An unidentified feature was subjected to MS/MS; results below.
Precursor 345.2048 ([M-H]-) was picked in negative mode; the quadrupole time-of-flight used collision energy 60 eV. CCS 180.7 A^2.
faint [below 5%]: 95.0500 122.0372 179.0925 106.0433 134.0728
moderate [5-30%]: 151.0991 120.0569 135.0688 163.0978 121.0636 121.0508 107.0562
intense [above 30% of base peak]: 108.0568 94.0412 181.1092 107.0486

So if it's [M-H]-, the molecule itself is 345.2048 + 1.0073 = 346.2121 Da.
Of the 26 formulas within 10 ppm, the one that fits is C17H26N6O2 (+1.0 ppm, RDBE 8).
With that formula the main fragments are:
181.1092 C8H13N4O-, loss of C9H12N2O
163.0978 C8H11N4-, loss of C9H14N2O2
151.0991 C7H11N4-, loss of C10H14N2O2
135.0688 C6H7N4-, loss of C11H18N2O2
120.0569 C6H6N3-, loss of C11H19N3O2
108.0568 C5H6N3-, loss of C12H19N3O2
94.0412 C4H4N3-, loss of C13H21N3O2
Bond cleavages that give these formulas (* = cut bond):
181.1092 *N(C)CC1OCCC1c1ncn[nH]1
108.0568 *CCC(*)c1ncn[nH]1
94.0412 *CC(*)c1ncn[nH]1
These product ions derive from C1(c2ncn[nH]2)CCOC1CN(C)C(=O)Cc1c(C)nn(CC)c1C, molecular formula C17H26N6O2.
